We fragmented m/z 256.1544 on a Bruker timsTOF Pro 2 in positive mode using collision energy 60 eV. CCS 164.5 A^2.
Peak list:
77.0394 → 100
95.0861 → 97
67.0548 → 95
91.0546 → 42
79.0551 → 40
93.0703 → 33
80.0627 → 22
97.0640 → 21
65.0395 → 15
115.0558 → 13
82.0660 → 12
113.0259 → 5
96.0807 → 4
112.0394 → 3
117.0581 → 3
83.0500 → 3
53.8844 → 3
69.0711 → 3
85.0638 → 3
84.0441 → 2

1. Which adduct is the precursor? [M+H]+
2. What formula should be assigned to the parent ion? C13H22NO4+
3. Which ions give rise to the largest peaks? 95.0861 C7H11+, 93.0703 C7H9+, 91.0546 C7H7+, 79.0551 C6H7+, 67.0548 C5H7+
4. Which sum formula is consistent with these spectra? C13H21NO4
5. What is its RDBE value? 4
6. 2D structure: COC1(C)CC(NC(=O)C2CC2C(=O)O)C1(C)C
7. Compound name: 2-[(3-methoxy-2,2,3-trimethylcyclobutyl)carbamoyl]cyclopropane-1-carboxylic acid
